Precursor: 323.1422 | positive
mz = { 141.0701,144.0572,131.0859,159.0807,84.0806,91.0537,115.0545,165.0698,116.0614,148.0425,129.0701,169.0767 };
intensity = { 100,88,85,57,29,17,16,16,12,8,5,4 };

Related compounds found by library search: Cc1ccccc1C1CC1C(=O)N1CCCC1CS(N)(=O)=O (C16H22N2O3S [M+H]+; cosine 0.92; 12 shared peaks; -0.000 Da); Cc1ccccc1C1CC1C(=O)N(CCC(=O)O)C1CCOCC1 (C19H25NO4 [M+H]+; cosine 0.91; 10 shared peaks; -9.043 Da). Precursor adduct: [M+H]+. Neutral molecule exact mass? 322.1351. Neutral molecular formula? C16H22N2O3S. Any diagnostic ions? 91.0537 = benzyl/tropylium, 84.0806 = tetrahydropyridinium (piperidine type). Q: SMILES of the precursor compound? Cc1ccccc1C1CC1C(=O)N1CCCC(S(N)(=O)=O)C1. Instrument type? Bruker timsTOF Pro 2. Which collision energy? 40 eV. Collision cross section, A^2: 171.2.
